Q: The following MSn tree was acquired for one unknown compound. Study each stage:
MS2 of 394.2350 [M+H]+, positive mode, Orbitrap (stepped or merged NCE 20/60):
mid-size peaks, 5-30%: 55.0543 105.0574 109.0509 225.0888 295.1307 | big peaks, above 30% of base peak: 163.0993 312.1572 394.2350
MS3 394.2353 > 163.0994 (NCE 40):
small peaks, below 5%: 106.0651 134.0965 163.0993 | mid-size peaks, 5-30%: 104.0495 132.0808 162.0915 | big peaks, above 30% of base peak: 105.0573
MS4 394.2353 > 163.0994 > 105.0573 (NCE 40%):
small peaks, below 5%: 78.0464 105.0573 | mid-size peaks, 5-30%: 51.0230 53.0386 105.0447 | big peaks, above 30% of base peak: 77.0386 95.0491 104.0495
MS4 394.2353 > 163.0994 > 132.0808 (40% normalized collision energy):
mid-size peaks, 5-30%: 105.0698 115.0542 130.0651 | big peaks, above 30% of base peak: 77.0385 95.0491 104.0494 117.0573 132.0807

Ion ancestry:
C21H28N7O+ -(C11H15N6)-> C10H13NO+ -(C3H6O)-> C7H7N+
C21H28N7O+ -(C11H15N6)-> C10H13NO+ -(CH3O)-> C9H10N+
{"formula": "C21H27N7O", "class": "Morpholines", "smiles": "c1cc(Nc2nc(NC3CCCCC3)c3[nH]cnc3n2)ccc1N1CCOCC1", "name": "Reversine"}
